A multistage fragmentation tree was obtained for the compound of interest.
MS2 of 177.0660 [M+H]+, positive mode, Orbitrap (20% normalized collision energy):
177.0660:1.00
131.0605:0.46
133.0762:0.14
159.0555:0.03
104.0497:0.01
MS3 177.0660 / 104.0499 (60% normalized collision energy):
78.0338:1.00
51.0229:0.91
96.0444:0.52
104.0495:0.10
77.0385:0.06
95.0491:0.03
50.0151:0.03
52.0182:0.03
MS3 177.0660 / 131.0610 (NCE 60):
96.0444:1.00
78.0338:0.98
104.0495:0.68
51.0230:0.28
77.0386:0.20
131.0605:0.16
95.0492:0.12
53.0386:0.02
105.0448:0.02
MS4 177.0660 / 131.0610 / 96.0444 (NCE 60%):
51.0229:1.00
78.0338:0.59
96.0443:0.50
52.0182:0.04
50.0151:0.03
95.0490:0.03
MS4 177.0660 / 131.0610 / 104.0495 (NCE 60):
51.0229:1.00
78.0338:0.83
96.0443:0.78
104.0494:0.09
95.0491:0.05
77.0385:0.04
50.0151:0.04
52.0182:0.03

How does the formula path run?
C9H9N2O2+, minus CH2O2 gives C8H7N2+, minus CHN gives C7H6N+
Question: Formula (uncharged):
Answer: C9H8N2O2
Question: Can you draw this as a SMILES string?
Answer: O=C(O)Cc1cnn2ccccc12
